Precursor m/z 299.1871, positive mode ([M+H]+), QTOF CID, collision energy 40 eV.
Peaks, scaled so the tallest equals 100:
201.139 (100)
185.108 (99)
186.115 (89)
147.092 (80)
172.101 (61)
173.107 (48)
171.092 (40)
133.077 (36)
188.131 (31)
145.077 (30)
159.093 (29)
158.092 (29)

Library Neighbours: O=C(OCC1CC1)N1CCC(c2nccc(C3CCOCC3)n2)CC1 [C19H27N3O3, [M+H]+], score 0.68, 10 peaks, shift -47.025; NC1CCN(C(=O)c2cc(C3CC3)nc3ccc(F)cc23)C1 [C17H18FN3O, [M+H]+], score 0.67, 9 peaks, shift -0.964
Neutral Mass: 298.1794
Formula: C17H22N4O
Precursor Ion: C17H23N4O+
Rdbe: 9
Smiles: CCc1nnc(CN2CCN(CC3CC3)c3ccccc32)o1
